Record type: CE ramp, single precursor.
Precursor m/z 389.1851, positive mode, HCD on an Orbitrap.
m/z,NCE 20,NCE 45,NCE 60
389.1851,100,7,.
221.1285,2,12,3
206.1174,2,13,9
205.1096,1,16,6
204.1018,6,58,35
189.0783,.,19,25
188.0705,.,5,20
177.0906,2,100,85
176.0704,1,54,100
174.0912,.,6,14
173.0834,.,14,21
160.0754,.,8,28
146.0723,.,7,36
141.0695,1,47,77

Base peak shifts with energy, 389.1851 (C24H25N2O3+) first, then 176.0704 (C10H10NO2+) at the top of the ramp.
- Which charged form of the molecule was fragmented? [M+H]+
- What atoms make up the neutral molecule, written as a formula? C24H24N2O3
- Propose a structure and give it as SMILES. COc1cc2c(cc1OC)C(=NNC(=O)Cc1cccc3ccccc13)CCC2
